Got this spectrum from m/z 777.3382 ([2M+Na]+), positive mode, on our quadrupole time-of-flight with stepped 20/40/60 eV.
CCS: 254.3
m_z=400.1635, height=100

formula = C22H23N3O3
precursor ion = C44H46N6NaO6+
fragments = 400.1635 C22H23N3NaO3+
rdbe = 13
